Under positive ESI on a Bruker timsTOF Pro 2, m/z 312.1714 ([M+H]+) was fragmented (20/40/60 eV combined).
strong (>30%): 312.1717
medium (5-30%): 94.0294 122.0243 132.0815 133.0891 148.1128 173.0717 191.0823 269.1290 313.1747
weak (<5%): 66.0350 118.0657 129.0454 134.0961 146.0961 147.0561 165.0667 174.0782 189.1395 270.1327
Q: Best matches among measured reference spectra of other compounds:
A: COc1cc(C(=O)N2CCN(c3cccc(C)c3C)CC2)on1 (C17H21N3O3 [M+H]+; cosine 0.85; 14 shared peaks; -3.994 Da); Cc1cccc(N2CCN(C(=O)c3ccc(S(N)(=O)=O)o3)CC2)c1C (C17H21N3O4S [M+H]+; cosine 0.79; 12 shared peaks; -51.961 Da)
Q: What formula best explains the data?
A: C18H21N3O2
Q: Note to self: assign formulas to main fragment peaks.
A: 269.1290 C16H17N2O2+, 191.0823 C10H11N2O2+, 148.1128 C10H14N+, 122.0243 C6H4NO2+, 94.0294 C5H4NO+
Q: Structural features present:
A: amide, aniline nitrogen, benzene ring, pyridine, piperazine
Q: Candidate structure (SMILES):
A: Cc1cccc(N2CCN(C(=O)c3cc[nH]c(=O)c3)CC2)c1C
